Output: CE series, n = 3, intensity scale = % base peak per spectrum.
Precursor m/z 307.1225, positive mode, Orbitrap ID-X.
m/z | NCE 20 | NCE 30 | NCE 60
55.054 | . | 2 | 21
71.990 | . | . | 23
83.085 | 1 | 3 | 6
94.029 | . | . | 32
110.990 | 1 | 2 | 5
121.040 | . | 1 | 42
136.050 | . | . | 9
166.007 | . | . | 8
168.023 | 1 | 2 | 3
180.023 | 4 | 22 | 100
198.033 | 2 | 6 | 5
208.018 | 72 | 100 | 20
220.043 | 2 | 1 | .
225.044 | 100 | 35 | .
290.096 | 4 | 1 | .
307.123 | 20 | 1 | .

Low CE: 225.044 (C8H9N4O2S+) most intense. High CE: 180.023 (C7H6N3OS+) most intense.
adduct: [M+H]+
fragments: 225.044 C8H9N4O2S+, 208.018 C8H6N3O2S+, 180.023 C7H6N3OS+, 71.990 C2H2NS+, 55.054 C4H7+
formula: C14H18N4O2S
smiles: NC(=O)CSc1nnc(-c2ccco2)n1C1CCCCC1
